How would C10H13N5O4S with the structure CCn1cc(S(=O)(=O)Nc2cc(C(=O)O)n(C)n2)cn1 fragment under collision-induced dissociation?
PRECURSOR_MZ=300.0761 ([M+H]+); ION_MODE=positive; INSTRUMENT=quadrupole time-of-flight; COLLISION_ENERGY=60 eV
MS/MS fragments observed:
**+++ (above 30% of base peak)** 80.013 97.077 98.024 140.046
**++ (5-30%)** 81.046 95.060 96.057 107.023 108.057 110.036 123.057 128.045 152.045 159.024
CCS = 169.6
